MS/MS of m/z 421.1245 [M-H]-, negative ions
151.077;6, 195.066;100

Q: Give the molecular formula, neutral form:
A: C19H22N2O9
Q: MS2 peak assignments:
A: 195.066 C10H11O4-; 151.077 C9H11O2-
Q: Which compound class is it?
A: Nucleosides, nucleotides, and analogues > Pyrimidine nucleosides
Q: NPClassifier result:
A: Carbohydrates / Nucleosides
Q: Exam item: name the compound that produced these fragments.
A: kipukasin E
Q: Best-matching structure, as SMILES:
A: COc1cc(C)c(C(=O)OC2C(O)C(CO)OC2n2ccc(=O)[nH]c2=O)c(OC)c1
Q: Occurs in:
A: Aspergillus versicolor
Q: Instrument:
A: Orbitrap ID-X
Q: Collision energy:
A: 15% (normalized)
